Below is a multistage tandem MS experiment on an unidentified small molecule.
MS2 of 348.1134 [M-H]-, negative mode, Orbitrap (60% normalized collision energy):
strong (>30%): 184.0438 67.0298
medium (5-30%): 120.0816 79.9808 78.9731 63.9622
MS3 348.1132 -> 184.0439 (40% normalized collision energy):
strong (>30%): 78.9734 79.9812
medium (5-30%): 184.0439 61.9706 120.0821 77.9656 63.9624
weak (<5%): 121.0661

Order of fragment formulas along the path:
C15H18N5O3S- -(C7H8N4O)-> C8H10NO2S-
Elemental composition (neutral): C15H19N5O3S. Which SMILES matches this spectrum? Cc1ccc(S(=O)(=O)NCc2nnc3n2CCN(C)C3=O)c(C)c1.
